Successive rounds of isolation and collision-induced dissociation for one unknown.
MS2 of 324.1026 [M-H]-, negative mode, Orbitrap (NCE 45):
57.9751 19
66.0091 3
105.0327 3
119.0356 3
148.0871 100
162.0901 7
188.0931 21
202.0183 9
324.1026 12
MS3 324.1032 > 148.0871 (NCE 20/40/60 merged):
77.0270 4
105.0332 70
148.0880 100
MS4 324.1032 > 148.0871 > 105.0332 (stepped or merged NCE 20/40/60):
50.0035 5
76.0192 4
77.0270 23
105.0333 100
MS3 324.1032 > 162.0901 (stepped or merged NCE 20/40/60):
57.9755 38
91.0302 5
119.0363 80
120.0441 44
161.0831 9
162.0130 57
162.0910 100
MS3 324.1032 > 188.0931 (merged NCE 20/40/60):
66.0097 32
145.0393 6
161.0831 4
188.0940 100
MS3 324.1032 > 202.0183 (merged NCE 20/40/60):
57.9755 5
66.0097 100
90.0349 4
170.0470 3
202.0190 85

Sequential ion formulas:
C15H14N7S- -(C7H10N2)-> C8H4N5S-
Formula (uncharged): C15H15N7S. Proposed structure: CC(C)Cc1cc(-c2nnc3sc(-c4ccncc4)nn23)n[nH]1.
